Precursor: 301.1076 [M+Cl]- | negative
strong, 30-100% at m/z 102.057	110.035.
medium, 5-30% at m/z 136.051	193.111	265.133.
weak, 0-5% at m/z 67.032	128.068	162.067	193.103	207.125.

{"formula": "C12H18N4O3", "smiles": "CCN(CC(=O)O)C1CC(NC(=O)c2ccn[nH]2)C1", "instrument": "Bruker timsTOF Pro 2", "collision_energy": "40 eV", "ccs": "168.6"}
